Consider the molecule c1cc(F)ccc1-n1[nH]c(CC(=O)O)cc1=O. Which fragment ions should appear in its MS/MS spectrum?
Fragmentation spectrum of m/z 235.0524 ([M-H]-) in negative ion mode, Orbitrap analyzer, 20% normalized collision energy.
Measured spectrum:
Large [30-100%] | 191.062
Medium [5-30%] | 65.998, 54.034
Small [0-5%] | 134.041
